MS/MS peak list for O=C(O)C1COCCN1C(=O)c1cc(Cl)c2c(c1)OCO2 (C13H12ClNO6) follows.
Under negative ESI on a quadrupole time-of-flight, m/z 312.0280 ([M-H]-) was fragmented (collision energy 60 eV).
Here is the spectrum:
<mz_array>89.003 124.980 154.992</mz_array>
<intensity_array>63.6 100.0 7.7</intensity_array>
<annotation>"C6HO-" "C6H2ClO-" "C7H4ClO2-"</annotation>
Collision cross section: 171.2
